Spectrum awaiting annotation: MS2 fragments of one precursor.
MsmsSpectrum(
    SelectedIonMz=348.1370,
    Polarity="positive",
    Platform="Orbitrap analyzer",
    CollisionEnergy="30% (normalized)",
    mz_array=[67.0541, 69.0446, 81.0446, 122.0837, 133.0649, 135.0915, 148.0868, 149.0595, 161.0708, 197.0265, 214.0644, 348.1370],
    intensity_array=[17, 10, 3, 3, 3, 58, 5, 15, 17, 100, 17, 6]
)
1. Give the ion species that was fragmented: [M+H]+
2. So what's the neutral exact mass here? 347.1304
3. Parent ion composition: C17H22N3O3S+
4. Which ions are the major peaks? 214.0644 C8H12N3O2S+, 197.0265 C9H9O3S+, 148.0868 C8H10N3+, 135.0915 C8H11N2+, 81.0446 C4H5N2+, 69.0446 C3H5N2+, 67.0541 C5H7+
5. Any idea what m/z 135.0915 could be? C8H11N2+
6. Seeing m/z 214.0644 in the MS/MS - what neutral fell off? C9H10O
7. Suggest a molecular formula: C17H21N3O3S
8. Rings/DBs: 9
9. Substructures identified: sulfonamide, benzene ring, pyrazole
10. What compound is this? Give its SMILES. n1cccn1CC1CC(NS(=O)(=O)c2ccc3c(c2)CC(C)O3)C1
